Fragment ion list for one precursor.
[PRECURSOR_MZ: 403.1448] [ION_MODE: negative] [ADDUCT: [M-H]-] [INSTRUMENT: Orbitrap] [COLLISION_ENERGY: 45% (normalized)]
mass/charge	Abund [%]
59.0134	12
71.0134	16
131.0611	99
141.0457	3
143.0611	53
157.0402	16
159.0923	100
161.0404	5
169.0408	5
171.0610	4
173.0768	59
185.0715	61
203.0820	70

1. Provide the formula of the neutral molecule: C24H21FN2O3
2. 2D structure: CC(C(=O)Nc1cc(C#N)ccc1CCCC(=O)O)c1ccc(F)c2ccccc12
3. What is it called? ONO-AE3-208
